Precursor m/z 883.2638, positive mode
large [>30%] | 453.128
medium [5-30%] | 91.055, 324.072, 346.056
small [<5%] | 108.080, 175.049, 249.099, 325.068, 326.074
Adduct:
[2M+Na]+
MolecularFormula:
C22H18N6O4
Main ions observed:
453.128 C22H18N6NaO4+; 108.080 C7H10N+; 91.055 C7H7+
Can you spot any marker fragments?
91.055 = benzyl/tropylium
How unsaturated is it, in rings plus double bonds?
17
In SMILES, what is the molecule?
O=C(Cn1c(-c2ncccn2)noc1=O)Nc1ccccc1C(=O)NCc1ccccc1
MS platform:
Bruker timsTOF Pro 2
CE:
60 eV
CCS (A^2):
281.4
